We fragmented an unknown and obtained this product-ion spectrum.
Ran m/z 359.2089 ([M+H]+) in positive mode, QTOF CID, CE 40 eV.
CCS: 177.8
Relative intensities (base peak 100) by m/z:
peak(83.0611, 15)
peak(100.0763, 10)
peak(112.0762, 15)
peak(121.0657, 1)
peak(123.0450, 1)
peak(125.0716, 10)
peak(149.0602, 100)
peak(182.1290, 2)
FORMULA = C19H26N4O3
SMILES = CN1CCOC(CNCc2ccc3c(c2)OCCO3)C1c1cncn1C
